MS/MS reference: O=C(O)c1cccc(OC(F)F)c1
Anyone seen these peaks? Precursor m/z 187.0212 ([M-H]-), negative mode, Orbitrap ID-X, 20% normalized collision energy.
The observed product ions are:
93.0343; 100% [C6H5O-]
95.0300; 11% [C6H4F-]
143.0310; 85% [C7H5F2O-]
187.0208; 77% [C8H5F2O3-]
